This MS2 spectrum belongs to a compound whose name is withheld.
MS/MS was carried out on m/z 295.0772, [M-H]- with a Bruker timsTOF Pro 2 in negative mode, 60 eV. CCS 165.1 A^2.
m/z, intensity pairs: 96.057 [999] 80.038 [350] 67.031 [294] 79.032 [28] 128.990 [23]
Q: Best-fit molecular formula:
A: C13H14ClFN4O
Q: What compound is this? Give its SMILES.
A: CC(NC(=O)NCc1cc[nH]n1)c1ccc(Cl)c(F)c1
